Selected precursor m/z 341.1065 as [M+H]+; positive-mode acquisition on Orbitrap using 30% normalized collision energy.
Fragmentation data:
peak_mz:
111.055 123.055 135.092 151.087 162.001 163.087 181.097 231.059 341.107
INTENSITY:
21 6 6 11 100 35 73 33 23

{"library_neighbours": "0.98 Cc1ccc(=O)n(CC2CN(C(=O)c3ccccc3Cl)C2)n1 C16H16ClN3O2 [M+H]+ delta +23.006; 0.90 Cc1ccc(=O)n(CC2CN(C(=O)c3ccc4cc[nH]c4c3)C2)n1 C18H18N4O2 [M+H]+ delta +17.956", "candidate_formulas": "C17H16N4O2S (-0.5 ppm), C16H18ClFN2O3 (+0.7 ppm), C9H18ClFN8OS (-1.4 ppm), C14H23ClFO4P (-4.2 ppm); 43 CHNOPSFCl formulas within 5 ppm", "formula": "C17H16N4O2S", "fragments": "231.059 C12H11N2OS+, 163.087 C9H11N2O+, 162.001 C8H4NOS+, 151.087 C8H11N2O+, 111.055 C5H7N2O+", "name": "2-{[1-(1,3-benzothiazole-6-carbonyl)azetidin-3-yl]methyl}-6-methyl-2,3-dihydropyridazin-3-one", "smiles": "Cc1ccc(=O)n(CC2CN(C(=O)c3ccc4ncsc4c3)C2)n1"}
